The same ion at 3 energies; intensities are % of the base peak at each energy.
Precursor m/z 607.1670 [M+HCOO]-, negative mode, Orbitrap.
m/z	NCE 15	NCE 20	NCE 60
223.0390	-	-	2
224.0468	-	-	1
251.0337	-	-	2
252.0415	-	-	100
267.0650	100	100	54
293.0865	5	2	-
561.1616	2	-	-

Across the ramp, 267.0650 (C16H11O4-) is the base peak at the low end and 252.0415 (C15H8O4-) at the high end.
1. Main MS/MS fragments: 267.0650 C16H11O4-, 252.0415 C15H8O4-
2. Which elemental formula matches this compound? C27H30O13
3. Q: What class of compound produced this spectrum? Isoflavonoid O-glycosides
4. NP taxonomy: Shikimates and Phenylpropanoids > Isoflavonoids
5. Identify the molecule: 4'-Methoxy-7-[6-O-D-apio-beta-D-furanosyl-beta-D-glucopyranosyloxy]isoflavone
6. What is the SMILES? COc1ccc(-c2coc3cc(OC4OC(COC5OCC(O)(CO)C5O)C(O)C(O)C4O)ccc3c2=O)cc1
7. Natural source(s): Glycosmis pentaphylla
